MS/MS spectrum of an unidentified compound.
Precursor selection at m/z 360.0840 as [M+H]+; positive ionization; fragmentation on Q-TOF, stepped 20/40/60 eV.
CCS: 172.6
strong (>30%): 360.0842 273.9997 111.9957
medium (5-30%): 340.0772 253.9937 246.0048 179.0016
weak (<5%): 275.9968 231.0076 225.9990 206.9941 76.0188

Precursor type [M+H]+; M(neutral) = 360.0840 - 1.0073 = 359.0767 Da.
Accurate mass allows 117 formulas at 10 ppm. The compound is C14H13ClF3N5O (+1.8 ppm, 9 rings plus double bonds).
My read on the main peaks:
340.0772 C14H13ClF2N5O+, loss of hydrogen fluoride (FH)
273.9997 C10H4ClF3N3O+, loss of C4H10N2
253.9937 C10H3ClF2N3O+, loss of C4H11FN2
246.0048 C9H4ClF3N3+, loss of C5H10N2O
231.0076 C10H4ClN4O+, loss of C4H10F3N
Substructure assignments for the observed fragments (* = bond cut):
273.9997 *C(=O)c1cnn(-c2ncccc2Cl)c1C(F)(F)F
246.0048 *c1cnn(-c2ncccc2Cl)c1C(F)(F)F
In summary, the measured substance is NC1CCN(C(=O)c2cnn(-c3ncccc3Cl)c2C(F)(F)F)C1, of composition C14H13ClF3N5O.
